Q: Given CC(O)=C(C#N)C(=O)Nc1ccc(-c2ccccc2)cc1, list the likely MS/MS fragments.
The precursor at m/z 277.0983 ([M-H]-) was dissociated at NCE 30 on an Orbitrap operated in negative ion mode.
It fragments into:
m/z, Height, label
65.9981, 27, C3NO-
82.0294, 999, C4H4NO-
168.0815, 88, C12H10N-
277.0975, 43, C17H13N2O2-
